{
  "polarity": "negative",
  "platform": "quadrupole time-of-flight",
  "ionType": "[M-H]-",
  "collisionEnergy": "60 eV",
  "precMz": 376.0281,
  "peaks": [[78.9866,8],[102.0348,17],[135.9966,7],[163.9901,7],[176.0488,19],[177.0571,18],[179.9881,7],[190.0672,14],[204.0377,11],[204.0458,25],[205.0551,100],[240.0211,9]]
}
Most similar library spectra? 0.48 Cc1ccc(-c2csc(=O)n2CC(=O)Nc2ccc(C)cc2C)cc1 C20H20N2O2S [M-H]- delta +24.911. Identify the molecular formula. C15H12ClN5O3S. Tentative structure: CS(=O)(=O)c1ccc(Cl)c(C(=O)Nc2cccc(-c3nnn[nH]3)c2)c1.
